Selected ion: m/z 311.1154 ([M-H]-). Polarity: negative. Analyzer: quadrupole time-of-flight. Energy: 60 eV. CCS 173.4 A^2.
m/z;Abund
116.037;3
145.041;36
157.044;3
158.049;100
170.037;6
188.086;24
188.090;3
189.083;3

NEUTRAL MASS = 312.1222
FORMULA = C16H16N4O3
GROUPS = urea; benzene ring; furan; pyrimidine
SMILES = CN(Cc1nc2ccccc2c(=O)[nH]1)C(=O)NCc1ccco1
NAME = 3-[(furan-2-yl)methyl]-1-methyl-1-[(4-oxo-3,4-dihydroquinazolin-2-yl)methyl]urea
